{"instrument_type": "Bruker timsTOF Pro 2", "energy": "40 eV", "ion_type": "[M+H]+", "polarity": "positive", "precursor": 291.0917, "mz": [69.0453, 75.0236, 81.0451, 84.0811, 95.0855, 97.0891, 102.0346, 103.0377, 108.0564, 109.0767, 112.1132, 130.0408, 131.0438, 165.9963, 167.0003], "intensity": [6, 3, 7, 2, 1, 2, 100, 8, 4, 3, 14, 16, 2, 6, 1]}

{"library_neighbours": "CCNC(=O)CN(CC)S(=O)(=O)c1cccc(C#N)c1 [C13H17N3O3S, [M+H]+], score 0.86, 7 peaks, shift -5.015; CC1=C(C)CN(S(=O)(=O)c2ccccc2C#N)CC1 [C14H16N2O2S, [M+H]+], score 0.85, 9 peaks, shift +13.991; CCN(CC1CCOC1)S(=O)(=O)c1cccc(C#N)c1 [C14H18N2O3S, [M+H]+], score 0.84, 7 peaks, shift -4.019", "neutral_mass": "290.0837", "candidate_formulas": "C7H20Cl2N6S (-1.0 ppm), C13H14N4O2S (+2.3 ppm), C12H16ClFN2O3 (+3.7 ppm), C9H14N4O7 (-6.3 ppm); 47 CHNOPSFCl formulas within 10 ppm", "formula": "C13H14N4O2S", "fragments": "102.0346 C7H4N+, 81.0451 C4H5N2+, 69.0453 C3H5N2+", "smiles": "CC(Cn1cccn1)NS(=O)(=O)c1cccc(C#N)c1"}
